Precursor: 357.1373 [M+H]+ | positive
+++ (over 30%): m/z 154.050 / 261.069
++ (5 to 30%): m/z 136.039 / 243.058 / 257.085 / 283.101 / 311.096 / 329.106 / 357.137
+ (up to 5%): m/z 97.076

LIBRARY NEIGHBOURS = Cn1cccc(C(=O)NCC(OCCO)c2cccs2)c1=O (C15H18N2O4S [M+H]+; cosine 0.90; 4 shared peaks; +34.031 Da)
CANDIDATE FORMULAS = C13H20F4N4OS (+1.8 ppm), C17H24O6S (+1.9 ppm), C18H20N4O2S (-1.9 ppm), C26H16N2 (-3.7 ppm), C10H18F6N4O3 (+4.8 ppm); 42 CHNOPSFCl formulas within 5 ppm
FORMULA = C18H20N4O2S
PRECURSOR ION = C18H21N4O2S+
FRAGMENTS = 311.096 C16H15N4OS+; 283.101 C15H15N4S+; 261.069 C13H13N2O2S+; 243.058 C13H11N2OS+; 136.039 C7H6NO2+
INSTRUMENT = Orbitrap ID-X
COLLISION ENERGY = NCE 30
